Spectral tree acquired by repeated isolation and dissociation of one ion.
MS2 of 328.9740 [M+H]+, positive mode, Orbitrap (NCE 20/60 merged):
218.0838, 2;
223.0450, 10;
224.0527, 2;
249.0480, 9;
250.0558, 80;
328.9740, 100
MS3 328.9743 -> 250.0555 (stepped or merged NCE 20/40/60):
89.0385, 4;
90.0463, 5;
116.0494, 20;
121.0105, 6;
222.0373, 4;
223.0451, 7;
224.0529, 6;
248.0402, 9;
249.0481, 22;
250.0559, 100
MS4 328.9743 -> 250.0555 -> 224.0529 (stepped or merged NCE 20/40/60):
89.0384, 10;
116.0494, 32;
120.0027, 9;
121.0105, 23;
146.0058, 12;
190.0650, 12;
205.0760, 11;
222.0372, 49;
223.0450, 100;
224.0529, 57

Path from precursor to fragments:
C15H10BrN2S+ -(Br)-> C15H10N2S+ -(CN)-> C14H10NS+
So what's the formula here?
C15H9BrN2S
What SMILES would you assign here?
Brc1ccc(-c2cn3c(n2)sc2ccccc23)cc1
